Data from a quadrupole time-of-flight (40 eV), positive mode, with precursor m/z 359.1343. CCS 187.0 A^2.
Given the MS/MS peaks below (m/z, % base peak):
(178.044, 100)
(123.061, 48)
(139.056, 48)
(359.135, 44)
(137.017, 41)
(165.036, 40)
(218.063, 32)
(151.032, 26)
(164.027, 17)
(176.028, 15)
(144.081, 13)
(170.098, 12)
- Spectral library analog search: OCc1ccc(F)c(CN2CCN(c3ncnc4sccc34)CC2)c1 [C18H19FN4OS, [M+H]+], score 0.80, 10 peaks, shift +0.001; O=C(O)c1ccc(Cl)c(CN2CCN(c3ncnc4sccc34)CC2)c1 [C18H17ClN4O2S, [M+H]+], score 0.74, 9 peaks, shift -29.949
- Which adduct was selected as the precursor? [M+H]+
- Top-ranked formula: C18H19FN4OS
- Candidate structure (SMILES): OCc1ccc(F)c(CN2CCN(c3ncnc4ccsc34)CC2)c1
